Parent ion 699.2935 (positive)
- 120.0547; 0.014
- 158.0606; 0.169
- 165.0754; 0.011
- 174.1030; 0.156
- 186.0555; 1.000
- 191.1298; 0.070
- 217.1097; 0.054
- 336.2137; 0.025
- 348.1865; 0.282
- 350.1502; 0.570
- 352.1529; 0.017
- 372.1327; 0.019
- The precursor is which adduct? [2M+H]+
- Proposed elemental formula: C20H19N3O3
- Unsaturation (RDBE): 13
- Identify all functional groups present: amide; benzene ring; pyridine
- What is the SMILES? CN(C)C(=O)c1cccc(NC(=O)Cn2c(=O)ccc3ccccc32)c1
- Instrument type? Bruker timsTOF Pro 2
- Collision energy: stepped 20/40/60 eV
- Collision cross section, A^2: 259.3
